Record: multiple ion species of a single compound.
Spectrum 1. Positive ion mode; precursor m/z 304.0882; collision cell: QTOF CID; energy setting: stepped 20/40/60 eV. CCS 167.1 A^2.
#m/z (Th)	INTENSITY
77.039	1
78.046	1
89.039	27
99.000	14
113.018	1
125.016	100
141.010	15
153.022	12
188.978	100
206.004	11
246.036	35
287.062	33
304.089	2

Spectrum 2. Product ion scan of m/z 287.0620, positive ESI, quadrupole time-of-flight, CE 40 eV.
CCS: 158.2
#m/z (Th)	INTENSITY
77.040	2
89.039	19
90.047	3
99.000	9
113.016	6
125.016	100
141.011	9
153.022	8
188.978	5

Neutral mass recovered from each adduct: 286.0544 from 304.0882 as [M+NH4]+, 286.0547 from 287.0620 as [M+H]+.
{"formula": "C12H15ClN2O2S", "fragments": "from the [M+NH4]+ precursor, 287.062 C12H16ClN2O2S+; 246.036 C10H13ClNO2S+; 188.978 C7H6ClO2S+; 125.016 C7H6Cl+; 89.039 C7H5+", "smiles": "CCC(CC#N)NS(=O)(=O)c1ccc(C)cc1Cl"}
